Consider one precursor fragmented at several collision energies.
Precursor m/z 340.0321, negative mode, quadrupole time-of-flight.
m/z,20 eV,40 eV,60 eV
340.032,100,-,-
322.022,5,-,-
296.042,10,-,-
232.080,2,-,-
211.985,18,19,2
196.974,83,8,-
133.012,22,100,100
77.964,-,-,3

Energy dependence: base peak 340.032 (C14H14NO5S2-) at low CE -> 133.012 (C8H5S-) at high CE.
{"adduct": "[M-H]-", "fragments": "211.985 C8H6NO2S2-, 196.974 C8H5O2S2-, 133.012 C8H5S-", "formula": "C14H15NO5S2", "name": "2-(1-benzothiophene-3-sulfonamido)-2-(oxolan-3-yl)acetic acid", "smiles": "O=C(O)C(NS(=O)(=O)c1csc2ccccc12)C1CCOC1"}
